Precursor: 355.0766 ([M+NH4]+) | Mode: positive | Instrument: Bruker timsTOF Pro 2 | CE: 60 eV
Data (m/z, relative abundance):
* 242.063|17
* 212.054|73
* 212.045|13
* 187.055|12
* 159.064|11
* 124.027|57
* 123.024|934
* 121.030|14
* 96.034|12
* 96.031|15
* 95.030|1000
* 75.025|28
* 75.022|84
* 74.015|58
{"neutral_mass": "337.0420", "precursor_ion": "C15H16FN2O5S+", "fragments": "123.024 C7H4FO+, 95.030 C6H4F+, 75.022 C6H3+", "formula": "C15H12FNO5S", "rdbe": "10", "groups": "carboxylic acid, amide, benzene ring, aryl fluoride", "smiles": "CS(=O)(=O)c1cc(NC(=O)c2cccc(F)c2)cc(C(=O)O)c1"}
